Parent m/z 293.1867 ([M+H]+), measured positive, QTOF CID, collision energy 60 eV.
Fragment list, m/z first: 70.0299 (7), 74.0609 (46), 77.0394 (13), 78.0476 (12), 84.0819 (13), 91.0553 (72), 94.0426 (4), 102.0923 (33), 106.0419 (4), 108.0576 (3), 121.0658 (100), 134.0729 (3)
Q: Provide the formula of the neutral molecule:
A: C16H24N2O3
Q: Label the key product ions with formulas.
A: 121.0658 C8H9O+, 102.0923 C5H12NO+, 91.0553 C7H7+, 77.0394 C6H5+, 74.0609 C3H8NO+
Q: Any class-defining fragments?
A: 91.0553 = benzyl/tropylium, 77.0394 = phenyl
Q: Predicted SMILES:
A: C(C)(Cc1cccc(OC)c1)NC(=O)N1CCCOCC1
